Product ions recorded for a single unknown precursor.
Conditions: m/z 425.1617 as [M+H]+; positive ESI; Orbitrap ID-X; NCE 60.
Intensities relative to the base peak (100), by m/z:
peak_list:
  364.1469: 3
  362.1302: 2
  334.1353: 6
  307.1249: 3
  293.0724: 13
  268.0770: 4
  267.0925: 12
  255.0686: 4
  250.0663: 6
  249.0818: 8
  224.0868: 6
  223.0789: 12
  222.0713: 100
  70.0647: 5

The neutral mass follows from [M+H]+ as 425.1617 - 1.0073 = 424.1544 Da.
Mass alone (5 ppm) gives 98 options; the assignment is C22H21FN4O4, error -0.6 ppm, RDBE 14.
Observed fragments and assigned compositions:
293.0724 C17H10FN2O2+, loss of C5H12N2O2
267.0925 C16H12FN2O+, loss of C6H10N2O3
249.0818 C16H10FN2+, loss of C6H12N2O4
223.0789 C15H10FN+, loss of C7H12N3O4
222.0713 C15H9FN+, loss of C7H13N3O4
Cleaved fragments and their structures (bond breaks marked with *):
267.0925 *NC(=O)c1cc(-c2ccc(F)cc2)nc2ccccc12
223.0789 *c1cc(-c2ccc(F)cc2)nc2ccccc12
222.0713 *c1cc(-c2ccc(F)cc2)nc2ccccc12
Solution: EiM08-22274 (C22H21FN4O4), SMILES NC(=O)NCCCC(NC(=O)c1cc(-c2ccc(F)cc2)nc2ccccc12)C(=O)O.
